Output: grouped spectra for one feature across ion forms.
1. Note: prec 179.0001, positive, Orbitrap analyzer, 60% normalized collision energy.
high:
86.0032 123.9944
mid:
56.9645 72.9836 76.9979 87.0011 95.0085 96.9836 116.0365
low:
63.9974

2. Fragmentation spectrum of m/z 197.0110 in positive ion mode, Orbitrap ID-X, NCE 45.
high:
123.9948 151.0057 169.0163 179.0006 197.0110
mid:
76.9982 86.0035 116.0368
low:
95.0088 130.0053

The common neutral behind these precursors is 196.0034 from 179.0001 as [M+H-H2O]+, 196.0037 from 197.0110 as [M+H]+.
formula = C8H5ClN2O2
fragments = from the [M+H]+ precursor, 179.0006 C8H4ClN2O+, 169.0163 C7H6ClN2O+, 151.0057 C7H4ClN2+, 116.0368 C7H4N2+
smiles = O=C(O)c1ncn2cc(Cl)ccc12
